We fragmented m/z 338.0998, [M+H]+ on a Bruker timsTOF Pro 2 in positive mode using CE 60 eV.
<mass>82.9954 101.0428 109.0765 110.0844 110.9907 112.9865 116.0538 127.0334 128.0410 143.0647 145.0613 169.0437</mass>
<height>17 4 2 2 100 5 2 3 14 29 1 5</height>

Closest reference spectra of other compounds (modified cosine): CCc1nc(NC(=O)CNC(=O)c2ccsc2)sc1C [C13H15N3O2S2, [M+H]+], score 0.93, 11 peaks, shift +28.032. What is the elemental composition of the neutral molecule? C15H19N3O2S2. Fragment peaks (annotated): 169.0437 C7H9N2OS+, 143.0647 C6H11N2S+, 128.0410 C5H8N2S+, 110.9907 C5H3OS+, 82.9954 C4H3S+. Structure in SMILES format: CCc1nc(NC(=O)CCCNC(=O)c2ccsc2)sc1C.
